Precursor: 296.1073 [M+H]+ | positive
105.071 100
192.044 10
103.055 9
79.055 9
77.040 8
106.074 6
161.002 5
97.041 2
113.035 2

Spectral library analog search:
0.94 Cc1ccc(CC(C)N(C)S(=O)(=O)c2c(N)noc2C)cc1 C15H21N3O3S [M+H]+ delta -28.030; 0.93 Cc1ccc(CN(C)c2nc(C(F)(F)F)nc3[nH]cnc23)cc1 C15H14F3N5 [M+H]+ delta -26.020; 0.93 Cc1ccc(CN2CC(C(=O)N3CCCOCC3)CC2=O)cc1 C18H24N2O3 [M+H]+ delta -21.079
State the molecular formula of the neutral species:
C13H17N3O3S
Identify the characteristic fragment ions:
77.040 = phenyl
Detected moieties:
sulfonamide; benzene ring
Which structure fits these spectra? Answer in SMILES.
Cc1onc(N)c1S(=O)(=O)N(C)C(C)c1ccccc1
Instrument:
Bruker timsTOF Pro 2
Collision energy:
40 eV
Collision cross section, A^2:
162.1
